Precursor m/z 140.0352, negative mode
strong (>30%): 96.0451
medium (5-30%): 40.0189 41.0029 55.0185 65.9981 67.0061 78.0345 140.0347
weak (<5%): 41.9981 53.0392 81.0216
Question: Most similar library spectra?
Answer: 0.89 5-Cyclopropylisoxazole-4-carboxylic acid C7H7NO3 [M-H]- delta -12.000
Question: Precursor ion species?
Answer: [M-H]-
Question: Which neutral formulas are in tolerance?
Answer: C4H9F2NS (+0.7 ppm), C6H7NO3 (-0.8 ppm)
Question: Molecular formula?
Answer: C6H7NO3
Question: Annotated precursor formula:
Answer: C6H6NO3-
Question: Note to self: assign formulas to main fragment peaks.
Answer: 96.0451 C5H6NO-; 78.0345 C5H4N-; 67.0061 C3HNO-; 65.9981 C3NO-; 40.0189 C2H2N-
Question: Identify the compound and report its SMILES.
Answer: CCc1oncc1C(=O)O
Question: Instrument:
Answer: Orbitrap ID-X, MSn scans merged into one pseudo-MS2
Question: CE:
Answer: stepped or merged NCE 15/20/40/60
